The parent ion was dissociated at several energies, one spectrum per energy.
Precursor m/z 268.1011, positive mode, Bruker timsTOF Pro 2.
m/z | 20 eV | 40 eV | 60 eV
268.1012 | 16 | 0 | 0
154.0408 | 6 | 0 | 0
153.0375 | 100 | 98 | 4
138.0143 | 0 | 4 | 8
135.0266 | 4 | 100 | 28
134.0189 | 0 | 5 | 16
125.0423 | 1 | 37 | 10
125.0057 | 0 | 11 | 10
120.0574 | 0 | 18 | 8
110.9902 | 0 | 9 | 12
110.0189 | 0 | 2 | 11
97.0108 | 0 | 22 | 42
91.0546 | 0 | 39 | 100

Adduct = [M+H]+
Fragments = 153.0375 C8H9OS+, 135.0266 C8H7S+, 134.0189 C8H6S+, 125.0423 C7H9S+, 110.9902 C5H3OS+, 110.0189 C6H6S+
Formula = C13H17NO3S
Smiles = CC(C)c1ccsc1C(=O)N1CCC(C(=O)O)C1
